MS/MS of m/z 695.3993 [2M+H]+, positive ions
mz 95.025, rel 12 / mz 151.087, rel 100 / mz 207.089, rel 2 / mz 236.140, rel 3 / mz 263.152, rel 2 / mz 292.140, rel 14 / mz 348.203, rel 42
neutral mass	347.1957
formula	C17H25N5O3
fragments	348.203 C17H26N5O3+; 292.140 C13H18N5O3+; 151.087 C8H11N2O+
smiles	C(C)(C)c1nnc(C2COCCN2C(=O)c2cnn(C(C)(C)C)c2)o1
instrument	Bruker timsTOF Pro 2
collision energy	40 eV
ccs	258.1
